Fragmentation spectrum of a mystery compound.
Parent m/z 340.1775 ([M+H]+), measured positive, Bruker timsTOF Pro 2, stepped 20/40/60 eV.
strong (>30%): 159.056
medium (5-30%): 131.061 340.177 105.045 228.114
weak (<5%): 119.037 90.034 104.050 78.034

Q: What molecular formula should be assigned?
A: C18H21N5O2
Q: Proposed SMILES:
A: Cc1nc(C(=O)N2CCCC2c2noc(C(C)C)n2)c2ccccn12
